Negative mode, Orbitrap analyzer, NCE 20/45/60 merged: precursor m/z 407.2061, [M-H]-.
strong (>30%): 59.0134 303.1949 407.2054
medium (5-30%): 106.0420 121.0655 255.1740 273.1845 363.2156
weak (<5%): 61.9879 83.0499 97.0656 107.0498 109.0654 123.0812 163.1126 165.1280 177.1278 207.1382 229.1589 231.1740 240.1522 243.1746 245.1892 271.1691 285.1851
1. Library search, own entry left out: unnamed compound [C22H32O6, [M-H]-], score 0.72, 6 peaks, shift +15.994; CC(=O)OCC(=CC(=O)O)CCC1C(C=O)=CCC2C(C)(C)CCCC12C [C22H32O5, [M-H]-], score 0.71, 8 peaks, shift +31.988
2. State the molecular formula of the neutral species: C22H32O7
3. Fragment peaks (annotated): 303.1949 C19H27O3-; 273.1845 C18H25O2-; 59.0134 C2H3O2-
4. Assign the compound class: Organoheterocyclic compounds > Naphthofurans
5. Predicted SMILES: CC(=O)OC1C(O)C2C(C)C3=CC(=O)OC3(O)CC2C2(C)CCCC(C)(CO)C12
